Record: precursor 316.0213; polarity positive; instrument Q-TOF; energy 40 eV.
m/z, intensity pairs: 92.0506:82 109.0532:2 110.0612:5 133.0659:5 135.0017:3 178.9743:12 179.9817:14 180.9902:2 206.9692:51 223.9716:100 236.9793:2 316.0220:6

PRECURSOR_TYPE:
[M+H]+
What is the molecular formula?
C14H9N3O2S2
SMILES:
O=C(OCc1cccnc1)c1cc2c(nc3sccn32)s1
What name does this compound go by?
(pyridin-3-yl)methyl 5,9-dithia-1,7-diazatricyclo[6.3.0.0,2,6]undeca-2(6),3,7,10-tetraene-4-carboxylate
